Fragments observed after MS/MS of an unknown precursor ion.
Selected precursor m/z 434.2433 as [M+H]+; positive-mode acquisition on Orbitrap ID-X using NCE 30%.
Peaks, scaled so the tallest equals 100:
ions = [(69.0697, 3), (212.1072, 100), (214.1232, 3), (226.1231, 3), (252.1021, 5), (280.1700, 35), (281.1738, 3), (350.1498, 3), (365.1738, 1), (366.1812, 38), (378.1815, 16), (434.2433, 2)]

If [M+H]+ is correct, the neutral compound is 434.2433 - 1.0073 = 433.2360 Da.
At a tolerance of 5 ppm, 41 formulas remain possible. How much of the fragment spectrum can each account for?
C21H32ClN7O +0.8 ppm, 100%
C20H32N7O2P +1.2 ppm, 99%
C26H31N3O3 -1.2 ppm, 100%
C19H28FN9O2 +2.4 ppm, 98%
C19H31N9OS -2.8 ppm, 100%
Coverage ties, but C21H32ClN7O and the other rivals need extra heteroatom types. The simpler C26H31N3O3 is right (-1.2 ppm; RDBE 13).
Reading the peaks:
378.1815 C22H24N3O3+, loss of C4H8
366.1812 C21H24N3O3+, loss of C5H8
280.1700 C19H22NO+, loss of C7H10N2O2
252.1021 C16H14NO2+, loss of C10H18N2O
212.1072 C14H14NO+, loss of C12H18N2O2
Assign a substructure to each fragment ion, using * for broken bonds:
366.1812 *c1[nH]c2cc3c(cc2c1CC1NC(=O)C2CCCN2C1=O)C=CC(C)(C)O3
280.1700 *Cc1c(C(C)(C)C=C)[nH]c2cc3c(cc12)C=CC(C)(C)O3
212.1072 *Cc1c(*)[nH]c2cc3c(cc12)C=CC(C)(C)O3
Compound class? Organoheterocyclic compounds > Benzopyrans > 1-benzopyrans
It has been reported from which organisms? Paecilomyces variotii, Aspergillus versicolor
This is Asperversiamide F (C26H31N3O3): C=CC(C)(C)c1[nH]c2cc3c(cc2c1CC1NC(=O)C2CCCN2C1=O)C=CC(C)(C)O3
